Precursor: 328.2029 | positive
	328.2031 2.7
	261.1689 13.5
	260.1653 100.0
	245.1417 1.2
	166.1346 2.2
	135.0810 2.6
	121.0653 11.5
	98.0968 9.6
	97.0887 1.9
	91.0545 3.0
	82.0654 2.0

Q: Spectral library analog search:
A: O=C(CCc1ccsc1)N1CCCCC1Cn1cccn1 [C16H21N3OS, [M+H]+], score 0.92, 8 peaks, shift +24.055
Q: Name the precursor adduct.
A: [M+H]+
Q: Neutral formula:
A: C19H25N3O2
Q: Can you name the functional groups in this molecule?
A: amide; methoxy; benzene ring; piperidine; pyrazole
Q: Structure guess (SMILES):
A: COc1cccc(CCC(=O)N2CCCCC2Cn2cccn2)c1
Q: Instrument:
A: Bruker timsTOF Pro 2
Q: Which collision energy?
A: stepped 20/40/60 eV
Q: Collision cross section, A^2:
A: 172.4
